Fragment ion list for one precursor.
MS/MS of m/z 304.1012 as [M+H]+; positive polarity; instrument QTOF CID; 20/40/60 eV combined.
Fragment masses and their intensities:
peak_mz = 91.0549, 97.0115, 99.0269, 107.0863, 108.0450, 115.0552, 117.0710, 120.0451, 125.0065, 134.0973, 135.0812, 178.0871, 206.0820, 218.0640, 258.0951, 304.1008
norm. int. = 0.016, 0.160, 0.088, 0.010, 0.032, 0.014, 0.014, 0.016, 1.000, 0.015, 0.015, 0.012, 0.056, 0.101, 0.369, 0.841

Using [M+H]+, the arithmetic 304.1012 - 1.0073 gives 303.0939 Da for M.
Taking C16H17NO3S from the 44 candidates at 10 ppm (+3.3 ppm error, RDBE 9).
Main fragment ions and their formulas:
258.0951 C15H16NOS+, loss of formic acid (or H2O + CO) (CH2O2)
218.0640 C12H12NOS+, loss of C4H6O2
125.0065 C6H5OS+, loss of C10H13NO2
99.0269 C5H7S+, loss of C11H11NO3
97.0115 C5H5S+, loss of C11H13NO3
Fragments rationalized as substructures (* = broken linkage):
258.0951 *C(C)(C)c1ccc(NC(=O)c2cscc2C)cc1
218.0640 *c1ccc(NC(=O)c2cscc2C)cc1
125.0065 *C(=O)c1cscc1C
99.0269 *c1cscc1C
The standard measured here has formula C16H17NO3S and structure O=C(Nc1ccc(C(C)(C)C(=O)O)cc1)c1cscc1C.
